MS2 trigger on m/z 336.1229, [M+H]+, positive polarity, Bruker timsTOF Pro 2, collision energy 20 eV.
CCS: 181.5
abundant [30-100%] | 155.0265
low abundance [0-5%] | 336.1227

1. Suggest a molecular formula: C15H18ClN5O2
2. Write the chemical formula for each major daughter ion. 155.0265 C8H8ClO+
3. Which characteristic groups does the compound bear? amide, methoxy, tertiary amine, benzene ring, pyrrolidine, aryl chloride
4. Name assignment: 1-{1-[(2-chloro-4-methoxyphenyl)methyl]pyrrolidin-3-yl}-1H-1,2,3-triazole-4-carboxamide
5. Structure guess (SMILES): COc1ccc(CN2CCC(n3cc(C(N)=O)nn3)C2)c(Cl)c1
